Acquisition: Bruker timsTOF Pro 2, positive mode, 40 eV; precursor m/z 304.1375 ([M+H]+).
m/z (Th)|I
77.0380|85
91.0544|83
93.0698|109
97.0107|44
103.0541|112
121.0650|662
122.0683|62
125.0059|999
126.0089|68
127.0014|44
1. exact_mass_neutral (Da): 303.1293
2. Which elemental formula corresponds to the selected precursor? C17H22NO2S+
3. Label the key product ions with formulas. 125.0059 C6H5OS+; 121.0650 C8H9O+; 103.0541 C8H7+; 97.0107 C5H5S+; 93.0698 C7H9+; 91.0544 C7H7+; 77.0380 C6H5+
4. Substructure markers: 91.0544 = benzyl/tropylium; 77.0380 = phenyl
5. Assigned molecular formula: C17H21NO2S
6. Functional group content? amide, benzene ring, thiophene
7. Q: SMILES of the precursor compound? Cc1ccc(C(=O)NCCc2ccc(OC(C)C)cc2)s1
